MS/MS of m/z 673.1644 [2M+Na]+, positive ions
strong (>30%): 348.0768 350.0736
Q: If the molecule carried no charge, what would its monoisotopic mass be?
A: 325.0870
Q: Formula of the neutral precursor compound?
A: C19H16ClNO2
Q: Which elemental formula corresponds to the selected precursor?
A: C38H32Cl2N2NaO4+
Q: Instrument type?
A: Bruker timsTOF Pro 2
Q: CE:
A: 40 eV
Q: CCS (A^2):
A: 242.0
